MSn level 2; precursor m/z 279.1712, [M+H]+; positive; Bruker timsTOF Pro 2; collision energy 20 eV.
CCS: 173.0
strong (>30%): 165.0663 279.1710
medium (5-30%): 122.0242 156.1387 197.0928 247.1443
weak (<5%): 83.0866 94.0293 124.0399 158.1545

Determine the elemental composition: C15H22N2O3
In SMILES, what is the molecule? COCCN(C(=O)c1cncc(O)c1)C1CCC(C)C1
